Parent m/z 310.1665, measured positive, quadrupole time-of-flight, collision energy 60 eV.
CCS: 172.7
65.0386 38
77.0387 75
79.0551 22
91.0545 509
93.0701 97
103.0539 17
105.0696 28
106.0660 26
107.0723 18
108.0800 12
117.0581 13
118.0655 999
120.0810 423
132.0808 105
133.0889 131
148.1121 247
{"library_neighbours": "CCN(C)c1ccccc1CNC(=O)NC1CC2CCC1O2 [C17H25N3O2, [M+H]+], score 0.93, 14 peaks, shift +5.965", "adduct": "[M+H]+", "candidate_formulas": "C17H19N5O (+0.9 ppm), C9H23N7O3S (+3.0 ppm), C12H19F4N5 (+5.1 ppm), C12H25FN3O3P (-8.2 ppm); 20 CHNOPSFCl formulas within 10 ppm", "formula": "C17H19N5O", "groups": "amide; aniline nitrogen; benzene ring; imidazole", "name": "N-({2-[ethyl(methyl)amino]phenyl}methyl)imidazo[1,2-a]pyrazine-8-carboxamide", "smiles": "CCN(C)c1ccccc1CNC(=O)c1nccn2ccnc12"}
